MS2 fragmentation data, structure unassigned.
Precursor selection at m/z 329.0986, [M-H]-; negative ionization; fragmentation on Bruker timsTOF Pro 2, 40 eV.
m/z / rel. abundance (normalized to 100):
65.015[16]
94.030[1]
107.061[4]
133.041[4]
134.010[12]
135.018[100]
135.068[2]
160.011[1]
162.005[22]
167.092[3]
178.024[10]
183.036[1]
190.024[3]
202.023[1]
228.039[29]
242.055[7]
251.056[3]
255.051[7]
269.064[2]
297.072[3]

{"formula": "C12H13F3N6O2", "smiles": "COC1CN(C(=O)c2cc(C(F)(F)F)n[nH]2)CC1c1c[nH]nn1", "name": "4-[(3S,4S)-4-methoxy-1-[3-(trifluoromethyl)-1H-pyrazole-5-carbonyl]pyrrolidin-3-yl]-1H-1,2,3-triazole"}
